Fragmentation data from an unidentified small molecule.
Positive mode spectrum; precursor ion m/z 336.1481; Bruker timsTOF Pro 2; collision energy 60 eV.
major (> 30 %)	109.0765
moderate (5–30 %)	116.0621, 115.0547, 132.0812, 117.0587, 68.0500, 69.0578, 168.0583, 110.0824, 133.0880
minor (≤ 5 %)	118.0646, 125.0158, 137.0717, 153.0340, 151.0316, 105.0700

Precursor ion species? [M+H]+. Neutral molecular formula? C17H22ClN3O2. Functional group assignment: amide, methoxy, benzene ring, pyrazole, aryl chloride. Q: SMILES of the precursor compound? COC(c1ccccc1Cl)C(C)NC(=O)Cc1c(C)n[nH]c1C.
